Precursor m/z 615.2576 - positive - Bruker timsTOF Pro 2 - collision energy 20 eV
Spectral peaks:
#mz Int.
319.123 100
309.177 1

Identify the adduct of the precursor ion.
[2M+Na]+
Chemical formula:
C15H18F2N2O2
